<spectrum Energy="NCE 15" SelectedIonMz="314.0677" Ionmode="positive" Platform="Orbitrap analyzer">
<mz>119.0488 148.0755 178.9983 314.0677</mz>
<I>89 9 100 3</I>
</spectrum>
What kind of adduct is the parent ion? [M+H]+
Which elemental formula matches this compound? C17H15NOS2
Which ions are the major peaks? 178.9983 C9H7S2+; 148.0755 C9H10NO+; 119.0488 C8H7O+
Give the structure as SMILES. Cc1ccccc1C(=O)NCc1cc(-c2ccsc2)cs1
